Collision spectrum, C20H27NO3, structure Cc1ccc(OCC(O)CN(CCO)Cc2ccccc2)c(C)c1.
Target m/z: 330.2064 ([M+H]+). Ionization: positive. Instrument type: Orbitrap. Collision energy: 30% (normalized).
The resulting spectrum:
strong (>30%): 91.0538 [C7H7+]
medium (5-30%): 330.2063 [C20H28NO3+] 164.1069 [C10H14NO+] 161.0957 [C11H13O+] 118.0858 [C5H12NO2+] 100.0752 [C5H10NO+] 74.0597 [C3H8NO+]
